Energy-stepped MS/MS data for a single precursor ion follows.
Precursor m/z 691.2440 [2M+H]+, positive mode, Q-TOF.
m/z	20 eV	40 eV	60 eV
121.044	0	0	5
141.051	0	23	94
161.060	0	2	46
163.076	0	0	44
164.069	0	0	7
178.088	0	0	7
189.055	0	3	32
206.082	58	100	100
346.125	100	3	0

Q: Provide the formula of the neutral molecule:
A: C19H17F2NO3
Q: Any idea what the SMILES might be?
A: Cc1c(O)ccc2c(CNC(C)c3ccc(F)c(F)c3)cc(=O)oc12
Q: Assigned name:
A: 4-({[1-(3,4-difluorophenyl)ethyl]amino}methyl)-7-hydroxy-8-methyl-2H-chromen-2-one
